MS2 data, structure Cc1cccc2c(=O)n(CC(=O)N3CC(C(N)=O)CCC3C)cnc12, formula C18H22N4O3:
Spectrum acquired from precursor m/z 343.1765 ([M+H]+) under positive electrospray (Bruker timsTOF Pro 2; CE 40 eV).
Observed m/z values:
98.0969 (3, C6H12N+), 124.0762 (2, C7H10NO+), 126.0922 (5, C7H12NO+), 143.0608 (29, C9H7N2+), 143.1184 (3, C7H15N2O+), 144.0451 (10, C9H6NO+), 166.0850 (3, C9H12NO2+), 173.0714 (100, C10H9N2O+), 201.0663 (15, C11H9N2O2+)
Ion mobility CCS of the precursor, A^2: 180.9
